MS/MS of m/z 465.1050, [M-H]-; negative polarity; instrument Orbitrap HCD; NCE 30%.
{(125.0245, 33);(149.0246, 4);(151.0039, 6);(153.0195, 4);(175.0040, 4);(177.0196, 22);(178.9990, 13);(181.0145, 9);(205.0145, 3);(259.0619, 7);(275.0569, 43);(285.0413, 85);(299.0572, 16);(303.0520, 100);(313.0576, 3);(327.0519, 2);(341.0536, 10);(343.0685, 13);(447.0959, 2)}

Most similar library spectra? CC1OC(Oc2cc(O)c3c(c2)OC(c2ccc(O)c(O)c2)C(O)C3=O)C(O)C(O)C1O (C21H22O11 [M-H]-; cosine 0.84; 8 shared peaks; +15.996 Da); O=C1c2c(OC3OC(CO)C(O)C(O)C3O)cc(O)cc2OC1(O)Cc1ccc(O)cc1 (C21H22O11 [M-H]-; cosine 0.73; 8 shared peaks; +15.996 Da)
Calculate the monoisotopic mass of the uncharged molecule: 466.1111
Candidate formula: C21H22O12
Structural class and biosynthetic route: Shikimates and Phenylpropanoids / Flavonoids / Dihydroflavonols
Structure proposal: O=C1c2c(O)cc(OC3OC(CO)C(O)C(O)C3O)cc2OC(c2ccc(O)c(O)c2)C1O
What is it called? Taxifolin 7-glucoside
Documented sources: Rhododendron prunifolium, Rhododendron bakeri
